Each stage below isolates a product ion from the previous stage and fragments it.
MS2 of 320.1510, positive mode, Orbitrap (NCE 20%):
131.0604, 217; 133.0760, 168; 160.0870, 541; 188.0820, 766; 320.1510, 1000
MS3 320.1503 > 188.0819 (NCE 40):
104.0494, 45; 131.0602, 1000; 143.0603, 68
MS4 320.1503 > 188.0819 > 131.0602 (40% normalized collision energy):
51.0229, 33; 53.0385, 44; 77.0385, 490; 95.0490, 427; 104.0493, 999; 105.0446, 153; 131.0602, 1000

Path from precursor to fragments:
C18H18N5O+ -(C8H8N2)-> C10H10N3O+ -(C2H3NO)-> C8H7N2+
Question: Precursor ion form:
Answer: [M+H]+
Question: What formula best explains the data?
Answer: C18H17N5O
Question: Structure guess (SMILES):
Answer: Cc1nc2ccccc2n1Cc1nc2ccccc2n1CC(N)=O
